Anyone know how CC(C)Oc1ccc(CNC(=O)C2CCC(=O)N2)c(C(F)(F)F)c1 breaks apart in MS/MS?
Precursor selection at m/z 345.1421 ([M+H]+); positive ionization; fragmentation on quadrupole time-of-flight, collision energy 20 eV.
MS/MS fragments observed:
175.037 (999, C8H6F3O+), 217.083 (176, C11H12F3O+), 325.138 (123, C16H19F2N2O3+)
